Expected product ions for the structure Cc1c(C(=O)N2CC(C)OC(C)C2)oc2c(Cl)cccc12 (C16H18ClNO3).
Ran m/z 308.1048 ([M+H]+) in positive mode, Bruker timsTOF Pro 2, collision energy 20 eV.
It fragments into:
HIGH, 30-100% at m/z 308.1054	193.0057	98.0968.
MID, 5-30% at m/z 290.0946	251.0496	250.0630	86.0602.
